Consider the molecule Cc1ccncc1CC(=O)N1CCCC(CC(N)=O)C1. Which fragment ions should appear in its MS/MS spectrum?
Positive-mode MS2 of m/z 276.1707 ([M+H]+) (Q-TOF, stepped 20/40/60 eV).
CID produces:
w, up to 5%: [80.051 [C5H6N+]	83.050 [C5H7O+]	84.082 [C5H10N+]	108.081 [C7H10N+]	120.081 [C8H10N+]	143.119 [C7H15N2O+]	152.072 [C8H10NO2+]	259.145 [C15H19N2O2+]]
m, 5 to 30%: [77.040 [C6H5+]	79.055 [C6H7+]	163.087 [C9H11N2O+]]
s, over 30%: [106.066 [C7H8N+]	126.092 [C7H12NO+]	134.061 [C8H8NO+]	276.172 [C15H22N3O2+]]
CCS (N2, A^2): 163.4
